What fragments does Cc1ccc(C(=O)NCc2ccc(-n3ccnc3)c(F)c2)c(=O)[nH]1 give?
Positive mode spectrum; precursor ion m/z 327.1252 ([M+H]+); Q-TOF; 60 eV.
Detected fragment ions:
192.0937 39 C10H11FN3+
191.0858 2
176.0748 100 C10H9FN2+
175.0666 10 C10H8FN2+
163.0670 17 C9H8FN2+
156.0679 8 C10H8N2+
155.0615 4
148.0559 21
136.0555 3 C8H7FN+
128.0499 2 C9H6N+
124.0556 3 C7H7FN+
109.0444 3 C7H6F+
108.0395 2
Ion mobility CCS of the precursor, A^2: 186.4
